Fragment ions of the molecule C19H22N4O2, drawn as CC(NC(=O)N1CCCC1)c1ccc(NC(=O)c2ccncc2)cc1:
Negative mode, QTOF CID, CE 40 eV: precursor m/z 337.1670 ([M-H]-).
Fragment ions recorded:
223.0871:100%,
144.0461:11%,
78.0353:17%
